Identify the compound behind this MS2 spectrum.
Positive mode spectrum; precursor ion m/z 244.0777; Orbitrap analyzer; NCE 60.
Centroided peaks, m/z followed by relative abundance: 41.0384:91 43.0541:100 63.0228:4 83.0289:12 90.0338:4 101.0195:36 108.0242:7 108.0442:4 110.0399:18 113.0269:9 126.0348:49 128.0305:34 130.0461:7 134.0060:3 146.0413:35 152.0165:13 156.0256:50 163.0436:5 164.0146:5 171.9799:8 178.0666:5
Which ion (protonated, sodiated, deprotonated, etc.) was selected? [M+H]+. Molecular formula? C11H11F2NO3. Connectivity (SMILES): CC(C)C(=O)Nc1cc(C(=O)O)c(F)cc1F. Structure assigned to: 2,4-difluoro-5-(2-methylpropanamido)benzoic acid.
